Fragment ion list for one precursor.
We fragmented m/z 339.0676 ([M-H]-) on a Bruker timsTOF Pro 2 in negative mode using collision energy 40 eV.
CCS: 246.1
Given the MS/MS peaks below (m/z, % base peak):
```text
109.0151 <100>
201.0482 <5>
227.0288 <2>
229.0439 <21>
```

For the [M-H]- case the neutral comes to 339.0676 + 1.0073 = 340.0749 Da.
Formula: C15H12N6O2S, +1.9 ppm, RDBE 13 (one of 116 candidates at 10 ppm).
Proposed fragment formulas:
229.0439 C12H9N2OS-, loss of C3H2N4O
201.0482 C11H9N2S-, loss of C4H2N4O2
109.0151 C3HN4O-, loss of C12H10N2OS
Annotated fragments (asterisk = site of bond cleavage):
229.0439 *c1sc2nc(-c3ccco3)nc(C)c2c1C
109.0151 *C(=O)Nc1nnc[nH]1
Best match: Cc1nc(-c2ccco2)nc2sc(C(=O)Nc3nnc[nH]3)c(C)c12 [C15H12N6O2S]
